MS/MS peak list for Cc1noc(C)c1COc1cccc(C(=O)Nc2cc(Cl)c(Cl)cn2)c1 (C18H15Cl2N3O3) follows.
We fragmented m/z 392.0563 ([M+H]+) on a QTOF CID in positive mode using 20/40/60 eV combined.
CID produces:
68.0502 82 C4H6N+
93.0338 285 C6H5O+
109.9795 29 C5HClN+
110.0604 262 C6H8NO+
121.0288 999 C7H5O2+
145.9563 164 C5H2Cl2N+
230.0816 588 C13H12NO3+
248.0928 25
264.9936 248 C12H7Cl2N2O+
283.0043 47 C12H9Cl2N2O2+
374.0461 78 C18H14Cl2N3O2+
392.0568 594 C18H16Cl2N3O3+
CCS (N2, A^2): 181.8
